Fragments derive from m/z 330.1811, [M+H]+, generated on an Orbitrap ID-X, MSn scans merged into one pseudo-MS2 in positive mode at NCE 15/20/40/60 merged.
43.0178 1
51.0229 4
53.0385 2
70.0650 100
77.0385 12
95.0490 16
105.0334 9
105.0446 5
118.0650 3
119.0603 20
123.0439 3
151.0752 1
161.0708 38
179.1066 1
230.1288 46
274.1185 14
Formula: C18H23N3O3
Fragments: 230.1288 C13H16N3O+, 161.0708 C9H9N2O+, 119.0603 C7H7N2+, 95.0490 C6H7O+, 70.0650 C4H8N+
Neutral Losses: C5H8O2 (a Boc group, as isobutene + CO2) to 230.1288
Smiles: CC(C)(C)OC(=O)N1CCCC1Cc1nnc(-c2ccccc2)o1
